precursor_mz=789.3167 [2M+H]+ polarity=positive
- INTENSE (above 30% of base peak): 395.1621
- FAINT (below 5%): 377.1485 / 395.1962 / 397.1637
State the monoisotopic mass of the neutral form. 394.1538. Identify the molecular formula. C17H25F3N2O3S. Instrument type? Bruker timsTOF Pro 2. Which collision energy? 60 eV. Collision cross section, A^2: 258.2.
